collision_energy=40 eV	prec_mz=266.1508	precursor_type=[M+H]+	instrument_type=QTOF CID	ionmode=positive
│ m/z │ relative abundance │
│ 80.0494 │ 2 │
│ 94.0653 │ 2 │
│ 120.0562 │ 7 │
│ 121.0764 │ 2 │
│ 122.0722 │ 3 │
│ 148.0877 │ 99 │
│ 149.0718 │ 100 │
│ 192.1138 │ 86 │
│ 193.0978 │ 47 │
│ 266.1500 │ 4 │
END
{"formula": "C13H19N3O3", "smiles": "CC1Cc2c(C(=O)NC3COC3)nn(C)c2C(C)O1"}
